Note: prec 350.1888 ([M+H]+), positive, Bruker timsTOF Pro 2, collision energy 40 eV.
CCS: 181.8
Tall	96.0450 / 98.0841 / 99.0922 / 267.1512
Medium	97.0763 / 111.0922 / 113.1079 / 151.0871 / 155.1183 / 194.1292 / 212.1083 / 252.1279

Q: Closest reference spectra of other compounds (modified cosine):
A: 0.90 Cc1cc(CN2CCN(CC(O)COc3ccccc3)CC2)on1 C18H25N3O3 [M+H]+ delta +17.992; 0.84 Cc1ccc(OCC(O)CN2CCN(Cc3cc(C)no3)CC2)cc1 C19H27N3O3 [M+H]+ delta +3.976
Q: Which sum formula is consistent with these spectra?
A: C18H24FN3O3
Q: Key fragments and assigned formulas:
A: 267.1512 C14H20FN2O2+; 99.0922 C5H11N2+; 98.0841 C5H10N2+
Q: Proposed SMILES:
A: Cc1cc(CN2CCN(CC(O)COc3ccc(F)cc3)CC2)on1
